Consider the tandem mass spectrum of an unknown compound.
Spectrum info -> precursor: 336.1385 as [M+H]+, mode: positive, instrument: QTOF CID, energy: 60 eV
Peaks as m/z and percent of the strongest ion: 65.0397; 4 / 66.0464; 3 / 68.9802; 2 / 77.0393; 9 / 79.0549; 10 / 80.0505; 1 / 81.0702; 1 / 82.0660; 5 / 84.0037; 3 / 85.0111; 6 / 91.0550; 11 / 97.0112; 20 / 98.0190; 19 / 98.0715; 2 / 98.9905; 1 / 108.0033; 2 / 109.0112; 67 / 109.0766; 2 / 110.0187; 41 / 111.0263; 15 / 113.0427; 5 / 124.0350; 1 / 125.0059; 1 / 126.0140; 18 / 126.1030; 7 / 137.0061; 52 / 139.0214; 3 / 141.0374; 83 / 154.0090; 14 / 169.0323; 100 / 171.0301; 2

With [M+H]+ as the ion type, we get M = 336.1385 - 1.0073 = 335.1312.
Taking C16H21N3O3S from the 59 candidates at 10 ppm (+2.6 ppm error, RDBE 8).
Fragment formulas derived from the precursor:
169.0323 C8H9O2S+, loss of C8H13N3O
141.0374 C7H9OS+, loss of C9H13N3O2
137.0061 C7H5OS+, loss of C9H17N3O2
111.0263 C6H7S+, loss of C10H15N3O3
110.0187 C6H6S+, loss of C10H16N3O3
109.0112 C6H5S+, loss of C10H17N3O3
98.0190 C5H6S+, loss of C11H16N3O3
97.0112 C5H5S+, loss of C11H17N3O3
79.0549 C6H7+, loss of C10H15N3O3S
Verdict: C1(c2noc(C)n2)CCN(Cc2cc(C(=O)OC)sc2C)CC1 (formula C16H21N3O3S).
